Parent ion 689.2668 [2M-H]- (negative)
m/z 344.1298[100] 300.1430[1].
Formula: C19H20FNO4
Fragments: 344.1298 C19H19FNO4-
Instrument: Bruker timsTOF Pro 2
Collision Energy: 20 eV
Ccs: 258.3
